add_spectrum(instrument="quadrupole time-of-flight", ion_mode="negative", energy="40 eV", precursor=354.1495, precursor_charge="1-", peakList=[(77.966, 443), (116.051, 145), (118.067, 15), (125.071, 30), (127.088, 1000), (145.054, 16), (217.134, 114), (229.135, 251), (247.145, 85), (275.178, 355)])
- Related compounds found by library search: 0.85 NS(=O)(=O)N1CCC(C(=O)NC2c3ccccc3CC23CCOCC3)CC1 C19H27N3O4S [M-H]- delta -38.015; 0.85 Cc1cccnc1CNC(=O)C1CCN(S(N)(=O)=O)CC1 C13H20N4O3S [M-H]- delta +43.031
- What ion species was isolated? [M-H]-
- Which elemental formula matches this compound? C16H25N3O4S
- Substructures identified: amide, sulfonamide, benzene ring, piperidine
- Deduced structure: CCOCc1ccccc1CNC(=O)C1CCN(S(N)(=O)=O)CC1
